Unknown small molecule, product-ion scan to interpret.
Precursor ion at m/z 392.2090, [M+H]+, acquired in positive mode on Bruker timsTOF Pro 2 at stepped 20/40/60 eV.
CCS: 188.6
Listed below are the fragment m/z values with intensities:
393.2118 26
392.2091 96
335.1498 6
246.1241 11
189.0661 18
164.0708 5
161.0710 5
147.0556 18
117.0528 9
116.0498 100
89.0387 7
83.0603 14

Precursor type [M+H]+; M(neutral) = 392.2090 - 1.0073 = 391.2017 Da.
The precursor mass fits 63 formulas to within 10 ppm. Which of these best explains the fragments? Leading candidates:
C19H26FN5O3 -0.6 ppm, 85%
C20H30N3O3P -1.9 ppm, 88%
C22H25N5O2 +2.3 ppm, 88%
C21H30ClN3O2 -2.4 ppm, 88%
C19H29N5O2S -6.3 ppm, 85%
Equal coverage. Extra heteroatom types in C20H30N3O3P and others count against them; C22H25N5O2 stands (+2.3 ppm, RDBE 13).
Interpretation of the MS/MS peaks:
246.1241 C13H16N3O2+, loss of C9H10N2
189.0661 C10H9N2O2+, loss of C12H17N3
147.0556 C8H7N2O+, loss of C14H19N3O
116.0498 C8H6N+, loss of C14H20N4O2
83.0603 C4H7N2+, loss of C18H19N3O2
The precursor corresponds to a C22H25N5O2 species with structure O=C1CCC(C(=O)N(C)Cc2cccc(C#N)c2)C(c2ccnn2C)N1C1CC1.
A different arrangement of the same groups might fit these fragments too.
